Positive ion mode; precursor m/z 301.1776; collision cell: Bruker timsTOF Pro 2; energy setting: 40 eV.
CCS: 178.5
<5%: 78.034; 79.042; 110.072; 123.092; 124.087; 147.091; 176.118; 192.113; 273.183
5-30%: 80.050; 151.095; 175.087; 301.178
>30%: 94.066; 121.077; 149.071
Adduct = [M+H]+
Formula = C15H20N6O
Smiles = CCc1nnc2n1CCN(C(=O)c1ccnc(N(C)C)c1)C2
